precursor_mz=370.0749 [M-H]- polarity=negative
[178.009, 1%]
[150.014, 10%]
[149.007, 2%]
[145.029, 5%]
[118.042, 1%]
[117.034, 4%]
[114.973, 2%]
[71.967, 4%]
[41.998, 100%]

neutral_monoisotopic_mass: 371.0827. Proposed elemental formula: C19H17NO5S. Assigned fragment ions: 150.014 C8H6OS-; 145.029 C9H5O2-; 117.034 C8H5O-; 71.967 C2OS-; 41.998 CNO-. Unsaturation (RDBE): 12. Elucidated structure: C(c1ccc(OCC(=O)c2cccc(OC)c2)cc1)C1SC(=O)NC1=O. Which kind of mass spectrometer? Orbitrap ID-X. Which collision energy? NCE 60%.
